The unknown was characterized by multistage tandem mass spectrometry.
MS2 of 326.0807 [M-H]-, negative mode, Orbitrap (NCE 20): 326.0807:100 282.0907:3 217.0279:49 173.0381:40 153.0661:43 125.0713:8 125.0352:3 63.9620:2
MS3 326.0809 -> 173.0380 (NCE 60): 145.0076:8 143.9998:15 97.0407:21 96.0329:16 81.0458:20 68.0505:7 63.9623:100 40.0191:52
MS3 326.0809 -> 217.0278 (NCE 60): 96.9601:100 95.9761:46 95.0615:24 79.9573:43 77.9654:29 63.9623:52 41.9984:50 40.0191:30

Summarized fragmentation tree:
C13H16N3O5S- -(C7H7NO3)-> C6H9N2O2S-
C13H16N3O5S- -(C6H7NO)-> C7H9N2O4S-
FORMULA	C13H17N3O5S
SMILES	CCN1C=C(C(=O)OCc2c(C)noc2C)C(C)=NS1(=O)=O
NAME	(3,5-DIMETHYL-4-ISOXAZOLYL)METHYL 2-ETHYL-5-METHYL-2H-1,2,6-THIADIAZINE-4-CARBOXYLATE 1,1-DIOXIDE
